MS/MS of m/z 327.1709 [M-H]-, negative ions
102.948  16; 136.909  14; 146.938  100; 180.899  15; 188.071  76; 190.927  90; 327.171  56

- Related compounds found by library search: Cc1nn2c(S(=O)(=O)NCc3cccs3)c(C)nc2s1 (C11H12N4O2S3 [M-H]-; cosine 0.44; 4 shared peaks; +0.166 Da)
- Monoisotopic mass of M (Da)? 328.1787
- MolecularFormula: C19H24N2O3
- Instrument: Orbitrap ID-X
- Which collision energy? NCE 20
